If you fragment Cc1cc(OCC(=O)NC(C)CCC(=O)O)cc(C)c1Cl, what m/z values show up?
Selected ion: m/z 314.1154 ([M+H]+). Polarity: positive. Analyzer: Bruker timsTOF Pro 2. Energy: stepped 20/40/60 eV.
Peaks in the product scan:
Large [>30%]: 169.042 [C9H10ClO+], 139.031 [C8H8Cl+], 140.071 [C7H10NO2+], 103.055 [C8H7+]. Medium [5-30%]: 141.047 [C8H10Cl+], 100.077 [C5H10NO+], 77.040 [C6H5+], 105.070 [C8H9+], 112.077 [C6H10NO+], 268.110 [C14H19ClNO2+], 167.037, 133.066 [C9H9O+].
Ion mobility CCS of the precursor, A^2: 178.8
